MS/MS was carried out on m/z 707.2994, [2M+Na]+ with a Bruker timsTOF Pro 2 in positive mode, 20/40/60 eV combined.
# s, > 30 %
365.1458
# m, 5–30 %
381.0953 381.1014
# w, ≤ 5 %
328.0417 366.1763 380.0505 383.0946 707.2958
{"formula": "C17H21F3N2O2"}
